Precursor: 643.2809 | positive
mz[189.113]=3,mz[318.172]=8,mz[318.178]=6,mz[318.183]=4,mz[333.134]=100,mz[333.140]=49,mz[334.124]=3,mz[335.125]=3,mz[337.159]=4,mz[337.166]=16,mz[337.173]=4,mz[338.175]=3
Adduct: [2M+Na]+
Formula: C14H22N4O2S
Precursor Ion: C28H44N8NaO4S2+
Groups: amide; urea; piperidine; thiazole
Name: {1-[2-(2-methylpropyl)-1,3-thiazole-4-carbonyl]piperidin-4-yl}urea
Smiles: CC(C)Cc1nc(C(=O)N2CCC(NC(N)=O)CC2)cs1
Instrument: Bruker timsTOF Pro 2
Collision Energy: 40 eV
Ccs: 241.2
